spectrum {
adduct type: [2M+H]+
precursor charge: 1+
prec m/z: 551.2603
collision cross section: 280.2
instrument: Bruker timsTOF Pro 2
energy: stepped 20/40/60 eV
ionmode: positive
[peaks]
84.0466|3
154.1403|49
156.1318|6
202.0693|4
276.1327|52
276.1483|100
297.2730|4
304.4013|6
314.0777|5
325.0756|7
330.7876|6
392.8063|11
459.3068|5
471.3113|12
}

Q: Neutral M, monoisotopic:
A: 275.1270
Q: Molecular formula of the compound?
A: C14H17N3O3
Q: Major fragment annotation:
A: 276.1327 C14H18N3O3+
Q: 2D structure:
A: CC1CNCCN1C(=O)c1cccc2c1OCC(=O)N2
